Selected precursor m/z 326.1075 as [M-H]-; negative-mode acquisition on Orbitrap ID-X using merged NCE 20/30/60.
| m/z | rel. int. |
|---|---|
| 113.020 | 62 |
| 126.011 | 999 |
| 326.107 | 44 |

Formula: C18H18ClN3O
Smiles: Cc1cc2cc(CNC(=O)Nc3ccc(Cl)cc3)ccc2n1C
